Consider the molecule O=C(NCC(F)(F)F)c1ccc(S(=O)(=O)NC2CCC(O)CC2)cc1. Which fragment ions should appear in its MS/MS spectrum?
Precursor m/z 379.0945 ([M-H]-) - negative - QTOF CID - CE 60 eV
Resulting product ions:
76.001 : 21 "C2F2N-" / 92.051 : 70 / 103.997 : 44 / 149.027 : 10 / 156.012 : 100 "C6H6NO2S-" / 176.039 : 10 "C6H10NO3S-" / 183.054 : 9 / 227.119 : 16
Ion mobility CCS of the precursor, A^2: 188.5
